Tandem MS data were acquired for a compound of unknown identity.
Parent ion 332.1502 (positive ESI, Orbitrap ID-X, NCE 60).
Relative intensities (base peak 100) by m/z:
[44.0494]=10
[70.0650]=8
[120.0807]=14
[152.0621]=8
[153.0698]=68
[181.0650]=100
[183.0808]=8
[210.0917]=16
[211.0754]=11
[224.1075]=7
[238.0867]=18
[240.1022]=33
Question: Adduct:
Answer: [M+H]+
Question: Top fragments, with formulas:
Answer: 240.1022 C15H14NO2+; 238.0867 C15H12NO2+; 181.0650 C13H9O+
Question: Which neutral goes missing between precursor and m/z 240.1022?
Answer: C3H8O3
Question: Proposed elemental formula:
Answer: C18H21NO5
Question: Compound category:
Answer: Alkaloids and derivatives > Amaryllidaceae alkaloids > Tazettine-type amaryllidaceae alkaloids
Question: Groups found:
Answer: alcohol, methoxy, tertiary amine, benzene ring, pyrrolidine
Question: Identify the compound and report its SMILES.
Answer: COC1C=CC23c4cc5c(cc4COC2(O)CN(C)C3C1)OCO5
Question: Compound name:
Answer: Tazettine
